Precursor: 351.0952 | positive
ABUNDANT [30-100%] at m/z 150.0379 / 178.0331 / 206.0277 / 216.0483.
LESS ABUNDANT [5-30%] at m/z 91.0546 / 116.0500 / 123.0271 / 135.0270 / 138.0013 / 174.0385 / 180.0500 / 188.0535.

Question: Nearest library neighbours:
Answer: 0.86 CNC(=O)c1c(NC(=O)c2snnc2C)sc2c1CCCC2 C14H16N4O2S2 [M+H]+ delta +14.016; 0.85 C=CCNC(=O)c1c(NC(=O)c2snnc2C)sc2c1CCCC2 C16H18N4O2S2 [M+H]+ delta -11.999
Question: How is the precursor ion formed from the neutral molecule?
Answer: [M+H]+
Question: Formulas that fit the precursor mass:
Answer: C15H18N4O2S2 (+2.3 ppm), C12H17ClF2N6S (-3.6 ppm), C10H24FN2O4PS2 (-5.7 ppm), C15H21ClFO4P (+8.3 ppm), C12H20Cl2N6S (+9.1 ppm); 117 CHNOPSFCl formulas within 10 ppm
Question: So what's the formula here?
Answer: C15H18N4O2S2
Question: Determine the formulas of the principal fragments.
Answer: 206.0277 C10H8NO2S+; 178.0331 C9H8NOS+; 150.0379 C8H8NS+
Question: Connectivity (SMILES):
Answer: CCNC(=O)c1c(NC(=O)c2snnc2C)sc2c1CCCC2
Question: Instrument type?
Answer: Bruker timsTOF Pro 2
Question: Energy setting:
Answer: 60 eV
Question: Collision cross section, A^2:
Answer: 184.6
